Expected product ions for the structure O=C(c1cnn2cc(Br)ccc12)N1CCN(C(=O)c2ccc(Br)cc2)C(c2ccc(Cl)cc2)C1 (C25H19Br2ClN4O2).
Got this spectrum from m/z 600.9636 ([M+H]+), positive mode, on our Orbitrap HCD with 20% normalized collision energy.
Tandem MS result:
182.944 (114, C7H4BrO+), 222.950 (999, C8H4BrN2O+), 225.987 (72, C9H9BrNO+)
